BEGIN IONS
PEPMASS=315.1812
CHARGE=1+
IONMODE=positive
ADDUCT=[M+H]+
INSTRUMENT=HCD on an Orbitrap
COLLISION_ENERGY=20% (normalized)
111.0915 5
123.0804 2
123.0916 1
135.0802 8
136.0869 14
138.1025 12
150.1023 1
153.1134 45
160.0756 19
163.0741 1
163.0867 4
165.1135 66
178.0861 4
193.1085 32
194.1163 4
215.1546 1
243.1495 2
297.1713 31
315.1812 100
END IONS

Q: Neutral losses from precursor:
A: H2O (water) to 297.1713
Q: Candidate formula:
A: C17H22N4O2
Q: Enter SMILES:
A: CCn1ncc(C=NNC(=O)COc2cc(C)cc(C)c2)c1C
